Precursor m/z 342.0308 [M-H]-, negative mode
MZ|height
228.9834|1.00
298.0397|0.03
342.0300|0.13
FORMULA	C15H15Cl2NO4
FRAGMENTS	298.0397 C14H14Cl2NO2-
NEUTRAL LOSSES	CO2 (carbon dioxide) to 298.0397
GROUPS	carboxylic acid, amide, benzene ring, morpholine, aryl chloride
SMILES	O=C(O)C1COCCN1C(=O)C1CC1c1ccc(Cl)c(Cl)c1
NAME	4-[2-(3,4-dichlorophenyl)cyclopropanecarbonyl]morpholine-3-carboxylic acid
INSTRUMENT	Bruker timsTOF Pro 2
COLLISION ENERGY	20 eV
CCS	176.1
